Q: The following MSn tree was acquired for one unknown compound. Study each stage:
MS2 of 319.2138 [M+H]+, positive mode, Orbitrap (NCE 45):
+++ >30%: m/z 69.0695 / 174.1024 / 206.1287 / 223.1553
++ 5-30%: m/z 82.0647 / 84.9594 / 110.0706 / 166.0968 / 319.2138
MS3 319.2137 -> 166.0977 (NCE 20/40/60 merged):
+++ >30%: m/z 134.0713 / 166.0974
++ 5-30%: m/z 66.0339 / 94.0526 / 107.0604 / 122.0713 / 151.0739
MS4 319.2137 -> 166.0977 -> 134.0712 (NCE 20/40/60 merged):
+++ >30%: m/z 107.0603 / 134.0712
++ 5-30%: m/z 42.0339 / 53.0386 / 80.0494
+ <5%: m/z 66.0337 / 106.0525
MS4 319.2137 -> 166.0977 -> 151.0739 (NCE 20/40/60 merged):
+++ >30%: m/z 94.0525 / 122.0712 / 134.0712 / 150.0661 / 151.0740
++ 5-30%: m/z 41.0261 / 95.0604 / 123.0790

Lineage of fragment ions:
C17H27N4O2+ -(C9H15NO)-> C8H12N3O+ -(CH4O)-> C7H8N3+
C17H27N4O2+ -(C9H15NO)-> C8H12N3O+ -(CH3)-> C7H9N3O+
Formula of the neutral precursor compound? C17H26N4O2. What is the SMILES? COC1CC(CNC(=O)C2CCCC2)N(c2cc(C)ncn2)C1.
